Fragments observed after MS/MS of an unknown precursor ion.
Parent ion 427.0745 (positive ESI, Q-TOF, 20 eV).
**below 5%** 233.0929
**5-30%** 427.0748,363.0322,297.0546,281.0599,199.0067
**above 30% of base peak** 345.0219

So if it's [M+H]+, the molecule itself is 427.0745 - 1.0073 = 426.0672 Da.
Mass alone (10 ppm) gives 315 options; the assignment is C16H18N4O6S2, error +1.0 ppm, RDBE 10.
Fragment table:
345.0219 C12H13N2O6S2+, loss of C4H6N2
281.0599 C12H13N2O4S+, loss of C4H6N2O2S
The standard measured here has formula C16H18N4O6S2 and structure COc1cc(OC)c(S(=O)(=O)n2ccc(C)n2)cc1S(=O)(=O)n1ccc(C)n1.
